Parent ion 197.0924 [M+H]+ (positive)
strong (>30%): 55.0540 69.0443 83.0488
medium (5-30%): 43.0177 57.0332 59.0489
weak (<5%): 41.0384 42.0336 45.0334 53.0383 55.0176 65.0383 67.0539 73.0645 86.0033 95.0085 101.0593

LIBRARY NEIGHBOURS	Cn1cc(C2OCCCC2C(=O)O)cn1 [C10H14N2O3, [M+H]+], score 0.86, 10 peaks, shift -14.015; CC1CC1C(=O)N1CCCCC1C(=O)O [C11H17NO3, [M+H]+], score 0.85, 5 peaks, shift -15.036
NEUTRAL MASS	196.0848
FORMULA	C9H12N2O3
FRAGMENTS	83.0488 C5H7O+; 69.0443 C3H5N2+; 55.0540 C4H7+
GROUPS	carboxylic acid, imidazole
SMILES	O=C(O)C1CCC(Cn2ccnc2)O1
INSTRUMENT	Orbitrap ID-X
COLLISION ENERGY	NCE 60
